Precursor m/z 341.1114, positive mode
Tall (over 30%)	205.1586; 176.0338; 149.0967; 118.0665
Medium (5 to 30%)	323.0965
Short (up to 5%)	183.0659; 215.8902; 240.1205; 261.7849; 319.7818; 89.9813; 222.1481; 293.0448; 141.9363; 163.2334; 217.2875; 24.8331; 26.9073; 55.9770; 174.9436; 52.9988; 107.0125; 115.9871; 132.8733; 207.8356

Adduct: [M+H]+
Formula: C16H15F3N2O3
Smiles: FC(F)(F)COc1cccc(C(=O)NCc2ccccc2CO)n1
Instrument: Bruker timsTOF Pro 2
Collision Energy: 20 eV
Ccs: 249.2
